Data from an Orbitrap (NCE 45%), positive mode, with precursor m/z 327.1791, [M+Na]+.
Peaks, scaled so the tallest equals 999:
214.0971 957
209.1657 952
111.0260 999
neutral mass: 304.1899
candidate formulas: C16H24N4O2 (-0.2 ppm), C9H24N10S (-2.4 ppm), C13H25FN4O3 (-3.9 ppm); 8 CHNOPSFCl formulas within 5 ppm
formula: C16H24N4O2
fragments: 214.0971 C12H12N3O+, 209.1657 C12H21N2O+
rdbe: 7
smiles: CN1CC(CN2CCCC(COc3ncccn3)C2)CC1=O
